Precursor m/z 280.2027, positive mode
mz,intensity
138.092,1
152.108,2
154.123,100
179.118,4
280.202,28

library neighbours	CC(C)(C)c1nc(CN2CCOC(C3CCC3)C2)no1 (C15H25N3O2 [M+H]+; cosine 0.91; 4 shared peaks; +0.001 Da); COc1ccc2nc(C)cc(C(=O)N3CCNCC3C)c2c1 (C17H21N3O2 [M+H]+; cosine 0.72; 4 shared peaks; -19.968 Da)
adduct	[M+H]+
formula	C15H25N3O2
rdbe	5
name	4-[(5-tert-butyl-1,2,4-oxadiazol-3-yl)methyl]-octahydro-2H-1,4-benzoxazine
smiles	CC(C)(C)c1nc(CN2CCOC3CCCCC32)no1
instrument	Bruker timsTOF Pro 2
collision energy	20 eV
ccs	169.9
